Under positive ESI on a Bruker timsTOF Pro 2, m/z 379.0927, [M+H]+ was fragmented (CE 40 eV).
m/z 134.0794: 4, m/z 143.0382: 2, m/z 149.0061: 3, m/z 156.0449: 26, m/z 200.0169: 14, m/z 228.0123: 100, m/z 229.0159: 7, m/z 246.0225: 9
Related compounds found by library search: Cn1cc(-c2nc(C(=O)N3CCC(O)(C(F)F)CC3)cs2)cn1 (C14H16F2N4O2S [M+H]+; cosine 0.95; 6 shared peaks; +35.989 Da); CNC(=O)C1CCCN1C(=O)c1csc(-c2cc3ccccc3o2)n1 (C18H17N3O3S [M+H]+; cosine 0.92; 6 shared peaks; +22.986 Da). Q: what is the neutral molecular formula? C18H16F2N2O3S. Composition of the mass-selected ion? C18H17F2N2O3S+. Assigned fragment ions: 200.0169 C11H6NOS+. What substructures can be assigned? amide, alcohol, benzene ring, piperidine, furan, thiazole. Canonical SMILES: O=C(c1csc(-c2cc3ccccc3o2)n1)N1CCC(F)(F)C(CO)C1.
